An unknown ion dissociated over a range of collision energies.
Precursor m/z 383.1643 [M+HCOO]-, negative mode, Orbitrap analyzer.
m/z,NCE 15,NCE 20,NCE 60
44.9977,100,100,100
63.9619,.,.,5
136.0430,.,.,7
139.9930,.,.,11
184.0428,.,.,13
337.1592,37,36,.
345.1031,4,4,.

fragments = 337.1592 C17H25N2O3S-
formula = C17H26N2O3S
smiles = CCN(CC)S(=O)(=O)c1ccc(C(=O)NC2CCCCC2)cc1
